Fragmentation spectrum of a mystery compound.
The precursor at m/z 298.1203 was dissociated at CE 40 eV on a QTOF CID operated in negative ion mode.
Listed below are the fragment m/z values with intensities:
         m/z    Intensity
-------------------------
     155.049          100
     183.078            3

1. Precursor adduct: [M-H]-
2. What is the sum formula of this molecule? C16H17N3O3
3. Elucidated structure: COC1(c2nc(-c3ccc4[nH]ccc4c3)no2)CCOCC1
